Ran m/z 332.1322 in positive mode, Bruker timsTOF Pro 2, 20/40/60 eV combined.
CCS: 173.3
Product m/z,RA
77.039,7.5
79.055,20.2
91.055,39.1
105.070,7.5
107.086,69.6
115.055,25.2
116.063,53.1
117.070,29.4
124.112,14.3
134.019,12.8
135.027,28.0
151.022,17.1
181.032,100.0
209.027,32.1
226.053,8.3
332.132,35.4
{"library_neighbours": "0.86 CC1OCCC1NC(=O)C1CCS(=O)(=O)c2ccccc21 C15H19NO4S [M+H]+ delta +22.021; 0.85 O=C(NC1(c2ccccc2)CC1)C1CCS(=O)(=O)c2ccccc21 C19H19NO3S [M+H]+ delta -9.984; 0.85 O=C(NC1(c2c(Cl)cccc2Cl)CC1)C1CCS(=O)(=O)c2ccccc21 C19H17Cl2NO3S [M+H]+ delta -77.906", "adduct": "[M+H-H2O]+", "candidate_formulas": "C9H25FN5O4PS (+1.7 ppm), C18H23NO4S (+2.0 ppm), C11H18ClF2N9 (+3.8 ppm), C15H27NO4S2 (-7.6 ppm); 64 CHNOPSFCl formulas within 10 ppm", "formula": "C18H23NO4S", "fragments": "209.027 C10H9O3S+; 181.032 C9H9O2S+; 116.063 C9H8+; 107.086 C8H11+; 91.055 C7H7+", "groups": "amide; sulfone; alcohol; benzene ring", "smiles": "O=C(NCC1(C2(O)CCC2)CC1)C1CCS(=O)(=O)c2ccccc21"}
